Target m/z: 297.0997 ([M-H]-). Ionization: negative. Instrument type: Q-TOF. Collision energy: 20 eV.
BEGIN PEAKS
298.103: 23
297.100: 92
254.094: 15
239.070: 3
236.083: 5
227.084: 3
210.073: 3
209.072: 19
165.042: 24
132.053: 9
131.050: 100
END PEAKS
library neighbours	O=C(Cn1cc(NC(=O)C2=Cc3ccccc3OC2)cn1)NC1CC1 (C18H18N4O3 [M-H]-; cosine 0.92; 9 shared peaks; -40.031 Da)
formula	C15H14N4O3
smiles	NC(=O)Cn1cc(NC(=O)C2=Cc3ccccc3OC2)cn1
name	N-[1-(carbamoylmethyl)-1H-pyrazol-4-yl]-2H-chromene-3-carboxamide
